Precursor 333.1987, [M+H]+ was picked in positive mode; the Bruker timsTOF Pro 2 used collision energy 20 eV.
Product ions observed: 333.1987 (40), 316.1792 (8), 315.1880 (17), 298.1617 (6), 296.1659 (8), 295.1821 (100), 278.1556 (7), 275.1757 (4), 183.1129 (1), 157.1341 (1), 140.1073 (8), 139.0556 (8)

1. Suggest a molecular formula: C16H26F2N2O3
2. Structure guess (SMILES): NC(=O)CC1CCCN(C(=O)C(F)(F)C2(O)CCCCC2)CC1
